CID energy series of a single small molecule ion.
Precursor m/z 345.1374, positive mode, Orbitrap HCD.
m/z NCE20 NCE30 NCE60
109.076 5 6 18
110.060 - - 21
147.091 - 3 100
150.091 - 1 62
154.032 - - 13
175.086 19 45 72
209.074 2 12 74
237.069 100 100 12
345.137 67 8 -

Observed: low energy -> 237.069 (C11H13N2O2S+) base peak; high energy -> 147.091 (C9H11N2+) base peak.
ADDUCT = [M+H]+
FRAGMENTS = 237.069 C11H13N2O2S+, 209.074 C10H13N2OS+, 175.086 C10H11N2O+, 154.032 C7H8NOS+, 147.091 C9H11N2+, 109.076 C6H9N2+
FORMULA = C17H20N4O2S
SMILES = c1ccc(C)c(NC(=O)CC2CSc3nc(C(C)C)cc(=O)n32)n1
